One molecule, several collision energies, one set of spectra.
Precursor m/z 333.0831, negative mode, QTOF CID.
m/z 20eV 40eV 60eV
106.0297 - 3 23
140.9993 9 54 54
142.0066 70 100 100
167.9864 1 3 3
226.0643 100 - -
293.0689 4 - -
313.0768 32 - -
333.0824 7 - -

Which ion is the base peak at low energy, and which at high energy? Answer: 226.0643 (C11H13ClNO2-) and 142.0066 (C6H5ClNO-), respectively.
Question: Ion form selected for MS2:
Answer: [M-H]-
Question: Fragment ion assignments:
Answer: 313.0768 C14H15ClFN2O3-, 226.0643 C11H13ClNO2-, 142.0066 C6H5ClNO-, 106.0297 C6H4NO-
Question: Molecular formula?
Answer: C14H17ClF2N2O3
Question: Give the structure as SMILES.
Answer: O=C(NCC(F)F)Nc1cc(Cl)ccc1OCC1CCOC1
